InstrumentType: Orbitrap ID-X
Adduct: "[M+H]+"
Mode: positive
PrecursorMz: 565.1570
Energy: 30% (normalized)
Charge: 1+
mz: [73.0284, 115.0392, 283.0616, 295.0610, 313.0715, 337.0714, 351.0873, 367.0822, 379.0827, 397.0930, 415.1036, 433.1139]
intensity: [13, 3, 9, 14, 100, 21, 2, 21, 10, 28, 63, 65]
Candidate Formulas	C30H25N6O2PS (0.0 ppm), C17H31F3O17 (-2.9 ppm), C26H28O14 (+3.2 ppm), C29H30ClN4O2PS (-3.3 ppm), C21H38Cl2F4O4S2 (-4.9 ppm); 371 CHNOPSFCl formulas within 5 ppm
Formula	C26H28O14
Precursor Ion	C26H29O14+
Fragments	433.1139 C21H21O10+, 415.1036 C21H19O9+, 313.0715 C17H13O6+
Groups	phenol; alcohol; glycoside; benzene ring
Smiles	O=c1c(-c2ccc(O)cc2)coc2c(C3OC(CO)C(O)C(OC4OCC(O)C(O)C4O)C3O)c(O)cc(O)c12
